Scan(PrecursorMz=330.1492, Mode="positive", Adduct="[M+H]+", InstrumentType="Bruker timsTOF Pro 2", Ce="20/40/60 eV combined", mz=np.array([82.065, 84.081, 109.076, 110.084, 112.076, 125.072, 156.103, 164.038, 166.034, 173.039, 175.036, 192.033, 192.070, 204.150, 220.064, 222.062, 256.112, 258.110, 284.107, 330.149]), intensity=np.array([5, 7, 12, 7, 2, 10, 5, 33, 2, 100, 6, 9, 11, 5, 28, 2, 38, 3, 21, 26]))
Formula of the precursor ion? C14H24N3O4S+. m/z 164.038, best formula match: C5H10NO3S+. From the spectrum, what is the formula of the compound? C14H23N3O4S. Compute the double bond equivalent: 5. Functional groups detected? ester, sulfonamide, piperidine, pyrazole. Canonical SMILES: CCOC(=O)C1CCCN(S(=O)(=O)c2c(C)nn(C)c2C)C1.
